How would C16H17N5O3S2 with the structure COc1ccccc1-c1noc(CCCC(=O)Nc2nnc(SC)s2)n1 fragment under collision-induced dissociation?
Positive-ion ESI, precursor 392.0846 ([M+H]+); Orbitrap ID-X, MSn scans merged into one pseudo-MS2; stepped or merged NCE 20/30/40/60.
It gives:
# major (above 30% of base peak)
147.9995 [C3H6N3S2+],244.0209
# moderate (5-30%)
55.0178 [C3H3O+],173.9790 [C4H4N3OS2+],203.0814 [C11H11N2O2+],216.0260 [C7H10N3OS2+],217.0973 [C12H13N2O2+],245.0920 [C13H13N2O3+]
